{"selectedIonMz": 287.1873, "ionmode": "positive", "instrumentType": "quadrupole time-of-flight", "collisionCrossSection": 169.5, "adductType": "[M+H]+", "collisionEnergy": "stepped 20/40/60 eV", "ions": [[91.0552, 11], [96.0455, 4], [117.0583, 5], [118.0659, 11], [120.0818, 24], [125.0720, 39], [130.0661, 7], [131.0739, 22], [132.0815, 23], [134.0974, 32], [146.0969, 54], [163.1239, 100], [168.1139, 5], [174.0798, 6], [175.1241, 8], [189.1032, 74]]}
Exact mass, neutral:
286.1794
Candidate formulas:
C8H24ClFN8 (+1.3 ppm), C16H22N4O (+2.3 ppm), C16H30S2 (+4.0 ppm), C11H22F4N4 (+6.9 ppm); 11 CHNOPSFCl formulas within 10 ppm
Formula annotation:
C16H22N4O
Is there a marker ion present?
91.0552 = benzyl/tropylium
What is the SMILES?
CN1CCN(C(=O)NC2C3CNCC32)Cc2ccccc21
Which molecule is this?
N-[(1R,5S,6R)-3-azabicyclo[3.1.0]hexan-6-yl]-1-methyl-2,3,4,5-tetrahydro-1H-1,4-benzodiazepine-4-carboxamide
